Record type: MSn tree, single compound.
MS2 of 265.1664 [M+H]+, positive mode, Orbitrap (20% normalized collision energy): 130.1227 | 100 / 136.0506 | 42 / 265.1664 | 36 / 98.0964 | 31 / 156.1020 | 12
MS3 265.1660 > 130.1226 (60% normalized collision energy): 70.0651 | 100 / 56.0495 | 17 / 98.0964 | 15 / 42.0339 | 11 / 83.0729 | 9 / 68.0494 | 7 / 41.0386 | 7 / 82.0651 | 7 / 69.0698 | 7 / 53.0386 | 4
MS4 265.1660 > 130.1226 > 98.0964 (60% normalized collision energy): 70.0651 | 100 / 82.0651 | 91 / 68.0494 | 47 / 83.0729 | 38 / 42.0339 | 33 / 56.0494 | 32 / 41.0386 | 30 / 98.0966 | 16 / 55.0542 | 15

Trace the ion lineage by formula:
C13H21N4O2+ -(C6H5N3O)-> C7H16NO+ -(CH4O)-> C6H12N+
{"formula": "C13H20N4O2", "smiles": "COC1(C)CCCN(C(=O)Nc2ccnnc2C)C1", "name": "3-methoxy-3-methyl-N-(3-methylpyridazin-4-yl)piperidine-1-carboxamide"}
